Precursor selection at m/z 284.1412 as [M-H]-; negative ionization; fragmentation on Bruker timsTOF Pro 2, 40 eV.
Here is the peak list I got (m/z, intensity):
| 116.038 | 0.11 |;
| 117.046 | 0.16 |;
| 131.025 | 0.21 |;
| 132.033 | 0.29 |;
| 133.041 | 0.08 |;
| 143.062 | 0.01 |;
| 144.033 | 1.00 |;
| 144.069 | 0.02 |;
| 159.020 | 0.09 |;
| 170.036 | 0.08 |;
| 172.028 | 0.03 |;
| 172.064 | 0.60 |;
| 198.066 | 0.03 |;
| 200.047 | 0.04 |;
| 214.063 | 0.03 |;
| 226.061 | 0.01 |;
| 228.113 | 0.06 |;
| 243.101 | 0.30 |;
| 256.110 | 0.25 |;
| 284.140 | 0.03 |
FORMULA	C16H19N3O2
SMILES	C=C(CC)CNC(=O)c1ccc2[nH]c(=O)n(C3CC3)c2c1
NAME	3-cyclopropyl-N-(2-methylidenebutyl)-2-oxo-2,3-dihydro-1H-1,3-benzodiazole-5-carboxamide
